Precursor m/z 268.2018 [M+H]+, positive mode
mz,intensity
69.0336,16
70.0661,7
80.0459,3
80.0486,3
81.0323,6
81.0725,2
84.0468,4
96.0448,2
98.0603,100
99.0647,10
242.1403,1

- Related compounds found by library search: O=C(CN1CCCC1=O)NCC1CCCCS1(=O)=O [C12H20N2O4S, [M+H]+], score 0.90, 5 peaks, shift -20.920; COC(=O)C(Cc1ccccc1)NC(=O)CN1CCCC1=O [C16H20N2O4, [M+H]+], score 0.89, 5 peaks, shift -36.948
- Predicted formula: C14H25N3O2
- Deduced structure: O=C1CC(CNC(=O)NCC2CCCCCC2)CN1
- Which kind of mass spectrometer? Bruker timsTOF Pro 2
- Energy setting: 60 eV
- CCS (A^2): 169.5
